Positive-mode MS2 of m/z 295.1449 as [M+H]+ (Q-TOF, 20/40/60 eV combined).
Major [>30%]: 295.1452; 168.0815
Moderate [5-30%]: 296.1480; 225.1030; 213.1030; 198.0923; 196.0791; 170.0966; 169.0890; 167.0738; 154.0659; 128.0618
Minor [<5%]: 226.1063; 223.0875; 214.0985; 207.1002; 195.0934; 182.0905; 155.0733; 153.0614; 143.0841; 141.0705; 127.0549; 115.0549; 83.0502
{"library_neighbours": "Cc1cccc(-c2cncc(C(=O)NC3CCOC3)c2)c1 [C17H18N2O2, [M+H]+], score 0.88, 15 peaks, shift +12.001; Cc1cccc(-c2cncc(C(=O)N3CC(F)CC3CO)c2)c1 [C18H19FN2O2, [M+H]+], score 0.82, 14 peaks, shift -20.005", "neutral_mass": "294.1368", "formula": "C18H18N2O2", "fragments": "225.1030 C14H13N2O+; 169.0890 C12H11N+; 168.0815 C12H10N+", "groups": "amide, benzene ring, pyridine", "smiles": "Cc1cccc(-c2cncc(C(=O)NC3C4COCC43)c2)c1"}
